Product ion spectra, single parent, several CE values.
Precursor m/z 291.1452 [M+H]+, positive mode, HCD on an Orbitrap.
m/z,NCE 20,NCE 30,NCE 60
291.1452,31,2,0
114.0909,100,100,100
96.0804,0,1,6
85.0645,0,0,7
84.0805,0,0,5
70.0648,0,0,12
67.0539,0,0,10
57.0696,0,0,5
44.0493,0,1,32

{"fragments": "114.0909 C6H12NO+, 70.0648 C4H8N+, 44.0493 C2H6N+", "formula": "C14H18N4O3", "smiles": "O=C(CN1CCCC1CO)Nc1ccc2[nH]c(=O)[nH]c2c1"}
